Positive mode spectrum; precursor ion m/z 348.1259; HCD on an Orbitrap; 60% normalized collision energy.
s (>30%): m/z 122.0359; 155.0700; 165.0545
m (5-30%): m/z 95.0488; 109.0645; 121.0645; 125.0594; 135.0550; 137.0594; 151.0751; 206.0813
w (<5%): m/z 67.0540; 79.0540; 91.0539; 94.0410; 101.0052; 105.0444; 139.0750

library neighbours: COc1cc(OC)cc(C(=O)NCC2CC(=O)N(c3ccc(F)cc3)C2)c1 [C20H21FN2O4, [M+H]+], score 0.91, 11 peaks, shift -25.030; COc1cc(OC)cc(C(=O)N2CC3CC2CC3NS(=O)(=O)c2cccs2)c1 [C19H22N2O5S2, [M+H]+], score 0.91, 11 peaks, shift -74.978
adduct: [M+H]+
neutral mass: 347.1191
formula: C18H21NO4S
fragments: 206.0813 C11H12NO3+; 165.0545 C9H9O3+; 125.0594 C7H9O2+; 122.0359 C7H6O2+; 121.0645 C8H9O+
groups: amide, methoxy, benzene ring, piperidine, thiophene
smiles: COc1cc(OC)cc(C(=O)N2CCC(Oc3ccsc3)CC2)c1
